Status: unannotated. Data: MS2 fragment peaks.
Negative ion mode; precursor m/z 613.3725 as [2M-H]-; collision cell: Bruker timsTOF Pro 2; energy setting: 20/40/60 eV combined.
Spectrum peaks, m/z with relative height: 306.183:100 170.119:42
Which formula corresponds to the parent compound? C16H25N3O3
Detected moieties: carboxylic acid; amide; pyrazole
2D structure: Cc1n[nH]c(C)c1CC(=O)NC(CC1CCCCC1)C(=O)O
